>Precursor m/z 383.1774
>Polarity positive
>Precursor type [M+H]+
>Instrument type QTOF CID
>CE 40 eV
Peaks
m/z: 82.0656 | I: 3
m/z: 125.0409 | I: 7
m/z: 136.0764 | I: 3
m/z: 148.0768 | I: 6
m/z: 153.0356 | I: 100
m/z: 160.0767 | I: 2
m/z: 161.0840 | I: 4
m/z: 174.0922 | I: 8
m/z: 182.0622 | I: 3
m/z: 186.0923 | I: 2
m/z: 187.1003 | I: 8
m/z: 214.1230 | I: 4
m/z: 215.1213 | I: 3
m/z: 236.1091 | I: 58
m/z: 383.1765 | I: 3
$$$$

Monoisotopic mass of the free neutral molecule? 382.1693
Annotate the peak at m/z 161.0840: C10H11NO+
Determine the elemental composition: C22H23FN2O3
Identify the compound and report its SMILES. C(=O)(O)c1ccc(CN2CCC(c3c[nH]c4ccc(OC)cc34)CC2)c(F)c1
